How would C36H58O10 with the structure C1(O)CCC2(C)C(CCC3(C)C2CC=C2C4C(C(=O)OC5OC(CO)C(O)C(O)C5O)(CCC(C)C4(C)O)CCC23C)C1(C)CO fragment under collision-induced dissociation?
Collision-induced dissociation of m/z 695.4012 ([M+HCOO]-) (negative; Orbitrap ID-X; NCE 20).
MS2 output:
207.0502 (rel. 22)
487.3428 (rel. 100)
649.3940 (rel. 5)
695.4019 (rel. 14)
